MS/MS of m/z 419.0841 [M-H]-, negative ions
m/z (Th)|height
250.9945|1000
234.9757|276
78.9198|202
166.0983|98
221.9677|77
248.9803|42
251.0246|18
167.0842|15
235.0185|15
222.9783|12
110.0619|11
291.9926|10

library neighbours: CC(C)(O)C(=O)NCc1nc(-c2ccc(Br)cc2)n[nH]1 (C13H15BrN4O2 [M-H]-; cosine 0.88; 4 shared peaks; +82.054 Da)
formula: C17H21BrN6O2
fragments: 250.9945 C9H8BrN4-, 248.9803 C9H6BrN4-, 221.9677 C8H5BrN3-, 166.0983 C8H12N3O-, 78.9198 Br-
smiles: NC(=O)C1CCN(CC(=O)NCc2nc(-c3ccc(Br)cc3)n[nH]2)CC1
instrument: Bruker timsTOF Pro 2
collision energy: 60 eV
ccs: 194.4
